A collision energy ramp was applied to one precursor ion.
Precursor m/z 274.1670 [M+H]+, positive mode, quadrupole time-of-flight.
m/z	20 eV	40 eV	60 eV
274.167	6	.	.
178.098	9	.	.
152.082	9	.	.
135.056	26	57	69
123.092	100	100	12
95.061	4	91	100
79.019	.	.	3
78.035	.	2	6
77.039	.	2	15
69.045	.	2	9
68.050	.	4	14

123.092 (C7H11N2+) rules the low-energy spectrum, and 95.061 (C5H7N2+) rules the high-energy one.
Question: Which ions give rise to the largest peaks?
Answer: 135.056 C7H7N2O+, 123.092 C7H11N2+, 95.061 C5H7N2+
Question: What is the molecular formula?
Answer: C14H19N5O
Question: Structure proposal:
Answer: CCn1cc(C(C)NC(=O)c2cc3n(n2)CCC3)cn1
